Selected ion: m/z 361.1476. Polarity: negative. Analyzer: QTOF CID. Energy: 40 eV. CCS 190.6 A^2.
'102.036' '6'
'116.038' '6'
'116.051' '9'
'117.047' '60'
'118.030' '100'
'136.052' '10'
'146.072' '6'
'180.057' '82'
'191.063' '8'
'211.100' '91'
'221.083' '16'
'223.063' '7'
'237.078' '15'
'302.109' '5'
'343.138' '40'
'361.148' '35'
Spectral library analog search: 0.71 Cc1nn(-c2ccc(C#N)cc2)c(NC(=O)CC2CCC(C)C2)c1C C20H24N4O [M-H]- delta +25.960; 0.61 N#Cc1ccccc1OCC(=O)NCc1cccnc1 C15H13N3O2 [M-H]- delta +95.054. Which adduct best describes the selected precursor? [M-H]-. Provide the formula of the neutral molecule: C21H19FN4O. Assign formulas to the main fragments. 343.138 C21H16FN4-; 237.078 C13H9N4O-; 223.063 C12H7N4O-; 221.083 C13H9N4-; 180.057 C11H6N3-; 146.072 C8H8N3-; 136.052 C6H6N3O-; 116.051 C8H6N-. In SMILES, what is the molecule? Cc1nn(-c2ccc(C#N)cc2)c(NC(=O)CCc2cccc(F)c2)c1C. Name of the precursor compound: N-[1-(4-cyanophenyl)-3,4-dimethyl-1H-pyrazol-5-yl]-3-(3-fluorophenyl)propanamide.
